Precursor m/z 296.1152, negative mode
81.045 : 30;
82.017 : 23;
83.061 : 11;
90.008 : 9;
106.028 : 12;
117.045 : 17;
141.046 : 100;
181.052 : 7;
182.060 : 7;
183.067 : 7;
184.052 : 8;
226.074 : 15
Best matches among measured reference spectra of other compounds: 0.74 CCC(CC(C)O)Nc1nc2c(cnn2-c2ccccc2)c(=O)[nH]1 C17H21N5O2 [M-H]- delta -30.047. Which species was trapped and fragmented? [M-H]-. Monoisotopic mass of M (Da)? 297.1226. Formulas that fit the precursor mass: C15H15N5O2 (-0.3 ppm), C12H24FNO2S2 (-2.6 ppm), C10H15F4N5O (+4.1 ppm); 25 CHNOPSFCl formulas within 10 ppm. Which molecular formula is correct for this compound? C15H15N5O2. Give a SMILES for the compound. O=c1[nH]c(NC2(CO)CC2)nc2c1cnn2-c1ccccc1. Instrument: Bruker timsTOF Pro 2. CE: 60 eV. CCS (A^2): 173.5.
